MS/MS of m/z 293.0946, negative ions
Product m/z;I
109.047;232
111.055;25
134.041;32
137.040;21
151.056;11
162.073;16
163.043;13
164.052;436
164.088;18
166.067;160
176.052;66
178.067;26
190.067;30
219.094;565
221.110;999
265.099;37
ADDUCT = [M-H]-
FORMULA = C14H15FN2O4
FRAGMENTS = 221.110 C12H14FN2O-, 219.094 C12H12FN2O-, 164.052 C9H7FNO-
SMILES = C(=O)(O)C(=O)N1CCN(C(=O)c2ccc(F)c(C)c2)CC1
INSTRUMENT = Bruker timsTOF Pro 2
COLLISION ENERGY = stepped 20/40/60 eV
CCS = 175.4
